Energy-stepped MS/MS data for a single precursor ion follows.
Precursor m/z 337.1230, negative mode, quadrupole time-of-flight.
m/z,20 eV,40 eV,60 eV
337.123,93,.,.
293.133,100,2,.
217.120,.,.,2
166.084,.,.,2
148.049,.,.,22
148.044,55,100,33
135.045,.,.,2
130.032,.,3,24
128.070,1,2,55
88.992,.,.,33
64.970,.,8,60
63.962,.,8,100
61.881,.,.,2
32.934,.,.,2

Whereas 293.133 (C15H21N2O2S-) is the most intense fragment under gentle conditions, 63.962 (O2S-) prevails under harsh ones.
1. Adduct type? [M-H]-
2. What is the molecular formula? C16H22N2O4S
3. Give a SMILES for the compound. CC1CN(S(=O)(=O)N2CCCC(C(=O)O)C2)Cc2ccccc21
